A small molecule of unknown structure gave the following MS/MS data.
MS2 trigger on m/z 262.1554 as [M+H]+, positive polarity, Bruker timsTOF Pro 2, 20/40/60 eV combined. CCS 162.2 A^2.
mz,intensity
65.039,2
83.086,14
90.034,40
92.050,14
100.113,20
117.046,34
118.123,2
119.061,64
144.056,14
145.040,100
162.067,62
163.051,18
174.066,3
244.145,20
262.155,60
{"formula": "C14H19N3O2", "groups": "amide; alcohol; benzene ring; imidazole", "smiles": "CC(C)CC(CO)NC(=O)c1nc2ccccc2[nH]1"}
